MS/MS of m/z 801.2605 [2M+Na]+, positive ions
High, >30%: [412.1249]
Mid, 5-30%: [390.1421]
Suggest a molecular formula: C20H18F3N3O2
What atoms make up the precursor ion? C40H36F6N6NaO4+
Which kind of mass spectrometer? Bruker timsTOF Pro 2
CE: 40 eV
CCS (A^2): 274.7
